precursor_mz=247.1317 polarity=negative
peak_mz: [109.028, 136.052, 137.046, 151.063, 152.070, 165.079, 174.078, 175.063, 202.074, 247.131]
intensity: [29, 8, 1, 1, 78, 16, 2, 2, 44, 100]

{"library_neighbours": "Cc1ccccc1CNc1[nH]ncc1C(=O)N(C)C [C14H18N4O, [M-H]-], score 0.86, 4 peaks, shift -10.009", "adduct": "[M-H]-", "neutral_mass": "248.1386", "formula": "C11H16N6O", "precursor_ion": "C11H15N6O-", "rdbe": "7", "smiles": "CN(C)C(=O)c1cn[nH]c1NCc1ccnn1C", "name": "N,N-dimethyl-5-{[(1-methyl-1H-pyrazol-5-yl)methyl]amino}-1H-pyrazole-4-carboxamide", "instrument": "Bruker timsTOF Pro 2", "collision_energy": "20 eV"}
